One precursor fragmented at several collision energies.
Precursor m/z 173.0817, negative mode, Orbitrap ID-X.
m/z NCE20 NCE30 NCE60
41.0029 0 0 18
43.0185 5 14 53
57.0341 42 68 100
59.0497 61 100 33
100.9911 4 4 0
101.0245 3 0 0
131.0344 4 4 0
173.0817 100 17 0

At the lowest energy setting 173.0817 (C8H13O4-) is the base peak; at the highest, 57.0341 (C3H5O-) is.
{"adduct": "[M-H]-", "fragments": "59.0497 C3H7O-, 57.0341 C3H5O-, 43.0185 C2H3O-, 41.0029 C2HO-", "formula": "C8H14O4", "smiles": "CC(C)OC1(C(=O)O)CCOC1"}
